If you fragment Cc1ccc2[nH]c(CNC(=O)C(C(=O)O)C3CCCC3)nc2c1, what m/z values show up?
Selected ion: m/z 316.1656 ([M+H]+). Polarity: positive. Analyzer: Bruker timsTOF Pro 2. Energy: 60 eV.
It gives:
LARGE, > 30 % | 145.0768
MEDIUM, 5–30 % | 91.0549 118.0659
SMALL, ≤ 5 % | 81.0711 116.0502 117.0580 144.0688
CCS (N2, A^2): 178.9
